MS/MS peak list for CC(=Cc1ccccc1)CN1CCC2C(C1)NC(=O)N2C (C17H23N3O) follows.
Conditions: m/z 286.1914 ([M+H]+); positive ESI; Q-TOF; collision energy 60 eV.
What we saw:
strong (>30%): 91.0547 [C7H7+]
medium (5-30%): 115.0547 [C9H7+] 116.0624 [C9H8+] 128.0625 [C10H8+] 129.0702 [C10H9+] 131.0859 [C10H11+]
weak (<5%): 103.0548 [C8H7+]
